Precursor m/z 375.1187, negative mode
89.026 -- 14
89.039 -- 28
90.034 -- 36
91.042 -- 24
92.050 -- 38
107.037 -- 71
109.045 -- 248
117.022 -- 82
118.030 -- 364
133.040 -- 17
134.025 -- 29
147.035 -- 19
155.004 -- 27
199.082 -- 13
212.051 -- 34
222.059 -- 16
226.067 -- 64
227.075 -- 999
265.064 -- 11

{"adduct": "[M-H]-", "formula": "C19H21FN2O3S", "fragments": "118.030 C7H4NO-; 117.022 C7H3NO-; 109.045 C7H6F-", "smiles": "Cc1cc(F)ccc1C(=O)Nc1ccc(S(=O)(=O)NC2CCCC2)cc1", "instrument": "Bruker timsTOF Pro 2", "collision_energy": "60 eV", "ccs": "193.9"}
